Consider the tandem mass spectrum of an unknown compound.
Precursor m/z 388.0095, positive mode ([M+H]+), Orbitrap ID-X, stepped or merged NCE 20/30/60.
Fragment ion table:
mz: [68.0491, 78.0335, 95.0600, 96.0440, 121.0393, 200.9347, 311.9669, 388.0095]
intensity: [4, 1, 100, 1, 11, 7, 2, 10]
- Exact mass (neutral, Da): 387.0019
- What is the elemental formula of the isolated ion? C17H12BrFN3O2+
- Main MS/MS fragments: 200.9347 C7H3BrFO+; 121.0393 C6H5N2O+; 95.0600 C5H7N2+; 68.0491 C4H6N+
- What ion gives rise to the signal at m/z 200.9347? C7H3BrFO+
- What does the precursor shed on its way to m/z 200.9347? C10H9N3O
- Which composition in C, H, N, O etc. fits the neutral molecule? C17H11BrFN3O2
- Index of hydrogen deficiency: 13
- Ontology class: Organooxygen compounds / Carbonyl compounds
- Detected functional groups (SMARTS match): amide; ketone; benzene ring; pyridine; aryl fluoride; aryl bromide
- Please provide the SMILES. O=C(Nc1cccnc1)c1cc(C(=O)c2c(F)cccc2Br)c[nH]1
- Compound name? ERK5-IN-2
